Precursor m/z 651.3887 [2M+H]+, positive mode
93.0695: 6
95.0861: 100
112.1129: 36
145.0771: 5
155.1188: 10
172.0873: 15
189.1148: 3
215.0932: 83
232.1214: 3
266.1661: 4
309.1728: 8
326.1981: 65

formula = C18H23N5O
fragments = 326.1981 C18H24N5O+; 215.0932 C11H11N4O+; 95.0861 C7H11+
groups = urea; benzene ring
smiles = CC(NC(=O)NC(C1CC1)C1CC1)c1cccc(-n2cncn2)c1
name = 3-(dicyclopropylmethyl)-1-{1-[3-(1H-1,2,4-triazol-1-yl)phenyl]ethyl}urea
instrument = Bruker timsTOF Pro 2
collision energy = 60 eV
ccs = 251.9
